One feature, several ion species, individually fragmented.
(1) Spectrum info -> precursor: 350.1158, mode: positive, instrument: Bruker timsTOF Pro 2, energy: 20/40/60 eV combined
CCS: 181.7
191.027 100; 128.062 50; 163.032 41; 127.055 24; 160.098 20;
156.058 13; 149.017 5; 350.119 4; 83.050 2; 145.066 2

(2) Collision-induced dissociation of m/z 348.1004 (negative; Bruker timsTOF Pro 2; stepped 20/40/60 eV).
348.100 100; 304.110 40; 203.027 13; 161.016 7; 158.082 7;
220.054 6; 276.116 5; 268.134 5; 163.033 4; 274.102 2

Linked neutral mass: 349.1085 from 350.1158 as [M+H]+, 349.1077 from 348.1004 as [M-H]-
Question: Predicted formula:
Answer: C18H20ClNO4
Question: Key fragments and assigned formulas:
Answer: from the [M-H]- precursor, 304.110 C17H19ClNO2-; 220.054 C12H11ClNO-; 203.027 C12H8ClO-; 161.016 C10H6Cl-; 158.082 C7H12NO3-
Question: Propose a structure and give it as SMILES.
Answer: O=C(O)CN(C(=O)C1C2Cc3c(Cl)cccc3C21)C1CCOCC1
